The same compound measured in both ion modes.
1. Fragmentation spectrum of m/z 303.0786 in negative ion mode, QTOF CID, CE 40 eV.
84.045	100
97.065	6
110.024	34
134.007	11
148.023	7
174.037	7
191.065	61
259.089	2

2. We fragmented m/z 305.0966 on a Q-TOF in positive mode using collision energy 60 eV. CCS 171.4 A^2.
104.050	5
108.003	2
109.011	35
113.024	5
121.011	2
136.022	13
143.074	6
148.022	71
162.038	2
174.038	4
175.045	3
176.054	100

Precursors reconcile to 304.0859 from 303.0786 as [M-H]-, 304.0893 from 305.0966 as [M+H]+.
So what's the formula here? C15H16N2O3S
Fragment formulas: from the [M+H]+ precursor, 176.054 C10H10NS+; 148.022 C8H6NS+; 136.022 C7H6NS+; 113.024 C5H5O3+; 104.050 C7H6N+
Putative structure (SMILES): O=C(O)C1CC1C(=O)NCCCc1nc2ccccc2s1
